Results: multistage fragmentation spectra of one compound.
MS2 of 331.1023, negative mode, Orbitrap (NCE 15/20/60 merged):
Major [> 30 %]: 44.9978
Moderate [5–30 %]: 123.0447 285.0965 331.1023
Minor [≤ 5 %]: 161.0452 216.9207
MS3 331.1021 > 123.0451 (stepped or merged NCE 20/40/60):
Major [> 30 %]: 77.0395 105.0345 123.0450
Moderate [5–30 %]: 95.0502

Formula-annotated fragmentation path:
C14H19O9- -(C7H12O7)-> C7H7O2-
Q: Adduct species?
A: [M+HCOO]-
Q: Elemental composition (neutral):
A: C13H18O7
Q: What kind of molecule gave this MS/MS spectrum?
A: Organooxygen compounds / Carbohydrates and carbohydrate conjugates
Q: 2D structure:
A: OCc1ccc(OC2OC(CO)C(O)C(O)C2O)cc1
Q: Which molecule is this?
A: Gastrodin
Q: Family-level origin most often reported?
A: Orchidaceae
